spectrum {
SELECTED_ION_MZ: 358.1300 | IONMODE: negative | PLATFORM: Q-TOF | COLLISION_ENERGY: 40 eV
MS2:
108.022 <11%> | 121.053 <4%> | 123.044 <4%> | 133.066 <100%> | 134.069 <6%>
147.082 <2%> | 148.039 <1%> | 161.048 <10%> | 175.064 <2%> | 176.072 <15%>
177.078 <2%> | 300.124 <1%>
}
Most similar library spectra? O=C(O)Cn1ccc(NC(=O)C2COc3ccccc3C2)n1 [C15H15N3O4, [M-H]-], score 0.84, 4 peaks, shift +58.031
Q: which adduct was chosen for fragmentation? [M-H]-
Enter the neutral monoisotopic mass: 359.1369
Give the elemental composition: C19H21NO6
Q: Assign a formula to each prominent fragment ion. 176.072 C10H10NO2-; 161.048 C9H7NO2-; 133.066 C9H9O-; 121.053 C7H7NO-; 108.022 C6H4O2-
What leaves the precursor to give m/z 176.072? C9H10O4
Candidate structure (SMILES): OC(=O)COc1ccc(NC(=O)C(C)Oc2ccc(OC)cc2)c(C)c1
